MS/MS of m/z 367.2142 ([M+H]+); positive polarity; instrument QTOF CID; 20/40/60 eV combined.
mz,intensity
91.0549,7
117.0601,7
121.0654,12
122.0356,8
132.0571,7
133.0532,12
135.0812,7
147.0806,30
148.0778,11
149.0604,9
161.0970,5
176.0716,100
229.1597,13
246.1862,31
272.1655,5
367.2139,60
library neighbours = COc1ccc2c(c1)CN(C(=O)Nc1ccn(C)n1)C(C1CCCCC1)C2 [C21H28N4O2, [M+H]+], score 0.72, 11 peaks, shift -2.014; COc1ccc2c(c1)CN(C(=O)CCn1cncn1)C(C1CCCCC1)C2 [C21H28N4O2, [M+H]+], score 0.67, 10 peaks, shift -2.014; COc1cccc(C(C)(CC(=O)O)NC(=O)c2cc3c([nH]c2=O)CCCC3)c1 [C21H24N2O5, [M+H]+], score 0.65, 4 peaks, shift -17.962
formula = C21H26N4O2
fragments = 176.0716 C10H10NO2+, 148.0778 C9H10NO+, 147.0806 C10H11O+, 133.0532 C6H5N4+, 122.0356 C5H4N3O+, 121.0654 C8H9O+, 117.0601 C8H7N+, 91.0549 C7H7+
name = 3-cyclohexyl-7-methoxy-N-(pyrimidin-4-yl)-1,2,3,4-tetrahydroisoquinoline-2-carboxamide
smiles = COc1ccc2c(c1)CN(C(=O)Nc1ccncn1)C(C1CCCCC1)C2
